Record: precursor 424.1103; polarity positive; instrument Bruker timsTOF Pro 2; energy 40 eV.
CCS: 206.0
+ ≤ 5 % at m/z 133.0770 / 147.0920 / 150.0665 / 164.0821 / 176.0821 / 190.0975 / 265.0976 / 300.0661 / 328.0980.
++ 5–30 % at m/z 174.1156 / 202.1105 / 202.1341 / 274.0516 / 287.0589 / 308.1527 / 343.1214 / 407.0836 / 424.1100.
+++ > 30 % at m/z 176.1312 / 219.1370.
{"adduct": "[M+H]+", "neutral_losses": "H3N (ammonia) to 407.0836", "formula": "C19H22ClN3O4S", "smiles": "COc1ccc(S(=O)(=O)Nc2ccc(N3CCCCC3)cc2C(N)=O)cc1Cl", "name": "2-(3-chloro-4-methoxybenzenesulfonamido)-5-(piperidin-1-yl)benzamide"}
